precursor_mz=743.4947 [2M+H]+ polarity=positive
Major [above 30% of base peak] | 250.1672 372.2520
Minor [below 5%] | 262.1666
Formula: C19H29N7O
Smiles: Cc1c(C)nc(C(=O)NC)nc1N1CCC(NCc2nc(C(C)C)c[nH]2)C1
Instrument: Bruker timsTOF Pro 2
Collision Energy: 20/40/60 eV combined
Ccs: 263.3
